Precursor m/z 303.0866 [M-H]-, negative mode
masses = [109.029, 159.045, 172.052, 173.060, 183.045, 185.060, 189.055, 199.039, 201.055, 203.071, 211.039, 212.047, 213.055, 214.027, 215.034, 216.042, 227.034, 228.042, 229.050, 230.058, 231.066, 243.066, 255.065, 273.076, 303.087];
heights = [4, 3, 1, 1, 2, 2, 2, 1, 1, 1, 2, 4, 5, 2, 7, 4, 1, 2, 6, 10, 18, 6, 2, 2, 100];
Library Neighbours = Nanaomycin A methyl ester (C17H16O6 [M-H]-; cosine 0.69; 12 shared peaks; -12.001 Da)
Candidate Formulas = C12H20F4S2 (-1.2 ppm), C11H23Cl2FN2S (-1.4 ppm), C11H16F4O5 (+1.6 ppm), C16H16O6 (-2.7 ppm), C10H21ClO8 (+4.5 ppm); 25 CHNOPSFCl formulas within 5 ppm
Formula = C16H16O6
Class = Organic oxygen compounds > Organooxygen compounds > Ethers
Np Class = Shikimates and Phenylpropanoids > Isoflavonoids
Name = (R)-7-(Hydroxymethyl)-7,8-dihydro-6H-dibenzo[b,d]oxocine-3,7,10,11-tetraol
Smiles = c1c(O)c(O)cc2c1CC(O)(CO)COc1cc(O)ccc1-2
Instrument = Orbitrap ID-X
Collision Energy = stepped or merged NCE 20/45/60
